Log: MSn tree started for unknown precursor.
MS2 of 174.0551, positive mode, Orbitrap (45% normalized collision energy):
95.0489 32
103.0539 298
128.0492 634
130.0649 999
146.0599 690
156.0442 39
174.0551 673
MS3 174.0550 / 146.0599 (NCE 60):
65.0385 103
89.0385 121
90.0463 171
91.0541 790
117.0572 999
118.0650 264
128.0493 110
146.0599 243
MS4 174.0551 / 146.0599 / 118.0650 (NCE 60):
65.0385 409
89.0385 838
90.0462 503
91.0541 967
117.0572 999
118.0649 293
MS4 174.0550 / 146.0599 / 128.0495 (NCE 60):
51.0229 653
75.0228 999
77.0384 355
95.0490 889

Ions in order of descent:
C10H8NO2+, minus CO gives C9H8NO+, minus CO gives C8H8N+
C10H8NO2+, minus CO gives C9H8NO+, minus H2O gives C9H6N+
Q: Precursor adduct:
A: [M+H]+
Q: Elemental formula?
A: C10H7NO2
Q: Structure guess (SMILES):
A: O=C(O)c1cncc2ccccc12
Q: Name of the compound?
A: Isoquinoline-4-carboxylic acid
